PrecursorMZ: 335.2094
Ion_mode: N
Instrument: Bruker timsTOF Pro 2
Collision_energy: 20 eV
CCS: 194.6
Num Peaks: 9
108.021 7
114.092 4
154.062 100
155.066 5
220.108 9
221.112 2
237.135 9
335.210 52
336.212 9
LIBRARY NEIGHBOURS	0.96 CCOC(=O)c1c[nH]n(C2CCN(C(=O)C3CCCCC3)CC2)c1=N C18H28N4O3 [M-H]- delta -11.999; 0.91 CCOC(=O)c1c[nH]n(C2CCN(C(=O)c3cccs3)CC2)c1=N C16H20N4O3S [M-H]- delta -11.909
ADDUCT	[M-H]-
FORMULA	C17H28N4O3
SMILES	CCOC(=O)c1cnn(C2CCN(C(=O)CCC(C)C)CC2)c1N
